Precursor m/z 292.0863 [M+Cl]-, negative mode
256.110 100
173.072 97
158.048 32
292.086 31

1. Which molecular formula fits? C14H15N3O2
2. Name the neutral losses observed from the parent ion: ClH (hydrogen chloride) to 256.110
3. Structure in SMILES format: c1(NC(=O)NC2CC2)ccc2ccc(=O)n(C)c2c1
4. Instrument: Orbitrap ID-X
5. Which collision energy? NCE 15/20/60 merged
